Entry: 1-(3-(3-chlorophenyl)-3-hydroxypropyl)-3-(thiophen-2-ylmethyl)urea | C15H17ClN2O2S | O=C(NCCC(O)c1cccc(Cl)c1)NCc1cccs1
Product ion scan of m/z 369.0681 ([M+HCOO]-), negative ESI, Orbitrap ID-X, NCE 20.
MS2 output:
* (44.9976 : 1.000)
* (323.0617 : 0.482) [C15H16ClN2O2S-]
* (184.0525 : 0.167)
* (210.0317 : 0.089) [C10H9ClNO2-]
* (41.9980 : 0.032) [CNO-]
* (44.0137 : 0.027) [CH2NO-]
